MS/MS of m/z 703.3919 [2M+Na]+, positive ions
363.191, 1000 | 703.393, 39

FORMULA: C18H24N6O
FRAGMENTS: 363.191 C18H24N6NaO+
INSTRUMENT: Bruker timsTOF Pro 2
COLLISION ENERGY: 20 eV
CCS: 266.6
